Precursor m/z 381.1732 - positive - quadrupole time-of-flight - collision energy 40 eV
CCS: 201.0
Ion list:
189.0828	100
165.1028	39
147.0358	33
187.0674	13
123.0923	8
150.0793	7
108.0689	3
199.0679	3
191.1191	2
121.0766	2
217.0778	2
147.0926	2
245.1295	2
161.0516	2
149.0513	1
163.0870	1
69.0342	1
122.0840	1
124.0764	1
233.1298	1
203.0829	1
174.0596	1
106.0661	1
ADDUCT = [M+H]+
NEUTRAL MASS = 380.1649
PRECURSOR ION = C21H22FN4O2+
FORMULA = C21H21FN4O2
SMILES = CC(=O)Nc1ccc(N(C)C(=O)C2CCN(c3ccc(C#N)cc3F)C2)cc1
